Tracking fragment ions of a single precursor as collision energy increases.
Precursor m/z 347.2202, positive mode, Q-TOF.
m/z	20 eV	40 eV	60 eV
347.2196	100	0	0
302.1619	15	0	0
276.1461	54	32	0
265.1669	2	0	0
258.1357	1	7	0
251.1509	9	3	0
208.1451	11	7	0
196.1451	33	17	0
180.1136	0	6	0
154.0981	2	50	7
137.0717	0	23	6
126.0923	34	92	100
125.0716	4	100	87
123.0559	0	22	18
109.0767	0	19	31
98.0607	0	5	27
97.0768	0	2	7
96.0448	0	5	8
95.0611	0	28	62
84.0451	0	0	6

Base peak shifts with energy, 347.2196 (C17H27N6O2+) first, then 126.0923 (C7H12NO+) at the top of the ramp.
1. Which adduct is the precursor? [M+H]+
2. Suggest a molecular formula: C17H26N6O2
3. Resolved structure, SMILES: C(=O)(Cc1cc(C)[nH]n1)NCC1OCCN(CC)C1c1cncn1C
